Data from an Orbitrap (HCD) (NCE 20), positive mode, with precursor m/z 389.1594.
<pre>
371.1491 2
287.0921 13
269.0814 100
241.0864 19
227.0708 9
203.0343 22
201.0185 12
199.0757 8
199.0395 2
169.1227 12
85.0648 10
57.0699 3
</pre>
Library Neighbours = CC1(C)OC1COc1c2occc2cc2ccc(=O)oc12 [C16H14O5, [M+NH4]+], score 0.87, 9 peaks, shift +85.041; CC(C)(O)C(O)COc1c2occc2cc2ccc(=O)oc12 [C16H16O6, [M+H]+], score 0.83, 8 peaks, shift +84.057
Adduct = [M+H]+
Neutral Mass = 388.1522
Formula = C21H24O7
Rdbe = 10
Name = Heraclenol 2'-O-isovalerate
Smiles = CC(C)CC(=O)OC(COc1c2occc2cc2ccc(=O)oc12)C(C)(C)O
